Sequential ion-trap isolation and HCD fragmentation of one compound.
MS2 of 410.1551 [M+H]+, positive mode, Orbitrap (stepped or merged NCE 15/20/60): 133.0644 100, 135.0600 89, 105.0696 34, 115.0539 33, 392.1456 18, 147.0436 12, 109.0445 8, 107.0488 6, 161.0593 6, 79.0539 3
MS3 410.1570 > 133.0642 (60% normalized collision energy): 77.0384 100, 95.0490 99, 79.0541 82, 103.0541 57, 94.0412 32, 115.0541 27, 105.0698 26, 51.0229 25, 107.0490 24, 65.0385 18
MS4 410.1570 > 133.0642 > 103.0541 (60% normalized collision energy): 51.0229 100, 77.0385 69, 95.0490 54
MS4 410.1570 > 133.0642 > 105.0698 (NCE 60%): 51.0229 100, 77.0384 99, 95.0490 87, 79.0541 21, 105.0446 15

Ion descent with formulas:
C24H22F2NO3+ -(C15H13F2NO2)-> C9H9O+ -(CH2O)-> C8H7+
C24H22F2NO3+ -(C15H13F2NO2)-> C9H9O+ -(CO)-> C8H9+
1. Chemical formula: C24H21F2NO3
2. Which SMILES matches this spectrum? O=C1C(CCC(O)c2ccc(F)cc2)C(c2ccc(O)cc2)N1c1ccc(F)cc1
3. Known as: Ezetimibe
